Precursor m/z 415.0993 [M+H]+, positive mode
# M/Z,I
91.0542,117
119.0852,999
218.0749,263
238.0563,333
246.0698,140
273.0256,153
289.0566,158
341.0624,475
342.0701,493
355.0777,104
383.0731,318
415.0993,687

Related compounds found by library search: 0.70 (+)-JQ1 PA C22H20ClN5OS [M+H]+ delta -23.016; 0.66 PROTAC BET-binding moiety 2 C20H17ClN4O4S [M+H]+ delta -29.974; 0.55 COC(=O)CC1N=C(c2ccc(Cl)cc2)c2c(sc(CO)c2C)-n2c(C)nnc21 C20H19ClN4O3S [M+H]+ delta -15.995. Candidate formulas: C20H19ClN4O2S (+0.7 ppm), C15H22ClF3N4S2 (-1.5 ppm), C13H25ClF2O8S (-1.6 ppm), C17H20ClFN4O3S (-2.0 ppm); 135 CHNOPSFCl formulas within 5 ppm. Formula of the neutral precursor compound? C20H19ClN4O2S. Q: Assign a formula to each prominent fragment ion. 383.0731 C19H16ClN4OS+; 341.0624 C17H14ClN4S+; 218.0749 C11H12N3S+. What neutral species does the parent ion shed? CH4O (methanol) to 383.0731. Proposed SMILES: n12c(C)nnc1C(CC(=O)OC)N=C(c1ccc(Cl)cc1)c1c-2sc(C)c1C. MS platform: Orbitrap ID-X, MSn scans merged into one pseudo-MS2. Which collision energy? stepped or merged NCE 20/40/45/60.
